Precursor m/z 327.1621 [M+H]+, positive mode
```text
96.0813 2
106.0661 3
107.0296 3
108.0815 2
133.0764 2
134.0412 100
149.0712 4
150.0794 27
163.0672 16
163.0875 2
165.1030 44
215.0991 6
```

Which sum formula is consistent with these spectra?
C18H19FN4O
Give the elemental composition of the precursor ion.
C18H20FN4O+
Which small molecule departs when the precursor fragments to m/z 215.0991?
C5H8N2O
Enter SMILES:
Cc1nnc(C2CC23CCN(Cc2cc(C#N)ccc2F)CC3)o1
Instrument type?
Bruker timsTOF Pro 2
Energy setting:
40 eV
CCS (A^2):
184.7
